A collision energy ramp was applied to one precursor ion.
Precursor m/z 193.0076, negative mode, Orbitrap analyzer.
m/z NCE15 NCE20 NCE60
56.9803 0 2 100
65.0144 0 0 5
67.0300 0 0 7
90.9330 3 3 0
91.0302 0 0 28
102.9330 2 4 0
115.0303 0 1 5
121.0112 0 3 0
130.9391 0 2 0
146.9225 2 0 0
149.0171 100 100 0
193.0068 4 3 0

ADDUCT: [M-H]-
FORMULA: C8H6N2O2S
SMILES: O=C(O)c1ccc(-c2ccn[nH]2)s1
